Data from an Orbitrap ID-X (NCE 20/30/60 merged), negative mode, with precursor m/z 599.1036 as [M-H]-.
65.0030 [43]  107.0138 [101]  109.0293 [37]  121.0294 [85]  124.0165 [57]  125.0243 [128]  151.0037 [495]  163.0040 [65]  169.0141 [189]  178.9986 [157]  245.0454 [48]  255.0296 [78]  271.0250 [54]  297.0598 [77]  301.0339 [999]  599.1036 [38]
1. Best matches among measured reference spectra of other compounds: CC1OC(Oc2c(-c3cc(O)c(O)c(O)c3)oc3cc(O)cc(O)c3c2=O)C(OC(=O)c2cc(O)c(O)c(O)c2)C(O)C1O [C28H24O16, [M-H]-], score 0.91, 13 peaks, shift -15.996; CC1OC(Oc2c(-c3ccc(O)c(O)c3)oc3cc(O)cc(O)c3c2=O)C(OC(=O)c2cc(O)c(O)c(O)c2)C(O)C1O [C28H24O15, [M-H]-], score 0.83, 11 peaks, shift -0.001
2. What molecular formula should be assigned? C28H24O15
3. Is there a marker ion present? 169.0141 = gallate; 151.0037 = flavonoid A-ring RDA ion (1,3A-)
4. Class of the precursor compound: Flavonoids / Flavonoid glycosides
5. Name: 3''-Galloylquercitrin
6. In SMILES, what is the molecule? CC1OC(Oc2c(-c3ccc(O)c(O)c3)oc3cc(O)cc(O)c3c2=O)C(O)C(OC(=O)c2cc(O)c(O)c(O)c2)C1O
